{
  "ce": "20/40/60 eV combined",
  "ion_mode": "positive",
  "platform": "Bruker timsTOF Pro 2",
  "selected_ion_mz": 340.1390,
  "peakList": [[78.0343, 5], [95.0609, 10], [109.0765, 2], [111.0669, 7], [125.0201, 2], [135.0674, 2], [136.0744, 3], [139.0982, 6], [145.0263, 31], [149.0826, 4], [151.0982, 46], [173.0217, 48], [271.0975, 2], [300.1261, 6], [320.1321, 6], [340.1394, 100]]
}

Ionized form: [M+H]+. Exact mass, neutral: 339.1307. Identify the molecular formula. C15H16F3N5O. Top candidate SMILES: Cn1nc(C2CCCN2C(=O)c2ccc(F)c(C(F)F)c2)nc1N.
